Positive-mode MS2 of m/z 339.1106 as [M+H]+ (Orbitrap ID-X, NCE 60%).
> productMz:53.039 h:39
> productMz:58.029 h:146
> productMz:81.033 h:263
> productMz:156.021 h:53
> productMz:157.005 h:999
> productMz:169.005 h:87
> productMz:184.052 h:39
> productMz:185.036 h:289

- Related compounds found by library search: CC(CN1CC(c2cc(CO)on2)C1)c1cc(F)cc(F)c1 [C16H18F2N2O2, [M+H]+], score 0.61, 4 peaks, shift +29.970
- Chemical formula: C16H19ClN2O4
- What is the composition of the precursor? C16H20ClN2O4+
- Major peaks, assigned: 185.036 C9H10ClO2+, 81.033 C5H5O+, 58.029 C2H4NO+
- Suggested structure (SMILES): c1(OCC)cc(CNCc2ccco2)cc(Cl)c1OCC(N)=O
- Identity: 2-(2-chloro-6-ethoxy-4-{[(furan-2-ylmethyl)amino]methyl}phenoxy)acetamide
